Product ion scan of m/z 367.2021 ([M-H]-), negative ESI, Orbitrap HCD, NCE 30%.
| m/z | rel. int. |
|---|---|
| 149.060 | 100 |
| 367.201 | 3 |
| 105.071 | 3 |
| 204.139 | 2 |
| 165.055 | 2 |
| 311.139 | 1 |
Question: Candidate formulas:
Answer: C20H30F2N2S (-1.1 ppm), C22H28N2O3 (-1.7 ppm), C17H28F4N2O2 (+1.9 ppm), C15H25FN8O2 (+2.5 ppm), C19H29FN2O4 (-4.8 ppm); 23 CHNOPSFCl formulas within 5 ppm
Question: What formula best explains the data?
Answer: C22H28N2O3
Question: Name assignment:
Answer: Methoxyfenozide
Question: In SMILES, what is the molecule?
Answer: COc1cccc(C(=O)NN(C(=O)c2cc(C)cc(C)c2)C(C)(C)C)c1C
